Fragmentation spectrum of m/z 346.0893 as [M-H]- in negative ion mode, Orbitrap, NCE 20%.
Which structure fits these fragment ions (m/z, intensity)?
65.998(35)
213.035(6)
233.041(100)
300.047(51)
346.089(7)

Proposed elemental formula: C18H15F2NO4. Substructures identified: ester; phenol; benzene ring; aryl fluoride. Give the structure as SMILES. c1cc(F)cc(F)c1C1C(C(=O)OCC)=C(N)Oc2cc(O)ccc21.
